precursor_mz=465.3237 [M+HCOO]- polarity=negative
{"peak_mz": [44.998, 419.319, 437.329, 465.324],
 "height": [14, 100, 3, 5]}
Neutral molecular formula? C26H44O4. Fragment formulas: 419.319 C26H43O4-; 44.998 CHO2-. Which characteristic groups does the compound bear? carboxylic acid, alcohol, steroid-type tetracycle. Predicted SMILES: CCC1C(O)C2C3CCC(C(C)CCC(=O)O)C3(C)CCC2C2(C)CCC(O)CC12. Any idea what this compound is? Obeticholic acid. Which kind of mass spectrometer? Orbitrap ID-X. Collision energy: NCE 15%.
